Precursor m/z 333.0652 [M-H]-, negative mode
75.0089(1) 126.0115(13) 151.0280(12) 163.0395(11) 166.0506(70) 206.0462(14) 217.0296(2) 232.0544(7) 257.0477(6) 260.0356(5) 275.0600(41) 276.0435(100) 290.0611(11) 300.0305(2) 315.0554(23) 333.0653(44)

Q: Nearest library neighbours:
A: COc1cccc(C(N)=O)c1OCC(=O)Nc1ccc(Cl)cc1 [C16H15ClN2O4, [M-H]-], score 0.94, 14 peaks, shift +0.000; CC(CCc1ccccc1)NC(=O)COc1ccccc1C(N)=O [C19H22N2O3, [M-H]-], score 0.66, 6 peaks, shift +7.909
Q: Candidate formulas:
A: C16H15ClN2O4 (+1.3 ppm), C14H14N4O4S (-3.3 ppm), C14H20ClO5P (-3.6 ppm), C14H12ClFN6O (-6.1 ppm), C14H14ClF3N2O2 (+8.6 ppm); 97 CHNOPSFCl formulas within 10 ppm
Q: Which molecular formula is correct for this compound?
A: C16H15ClN2O4
Q: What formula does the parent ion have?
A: C16H14ClN2O4-
Q: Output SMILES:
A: COc1cccc(C(N)=O)c1OCC(=O)Nc1cccc(Cl)c1
Q: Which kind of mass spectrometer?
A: Bruker timsTOF Pro 2
Q: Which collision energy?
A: 20 eV
Q: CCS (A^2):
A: 177.1
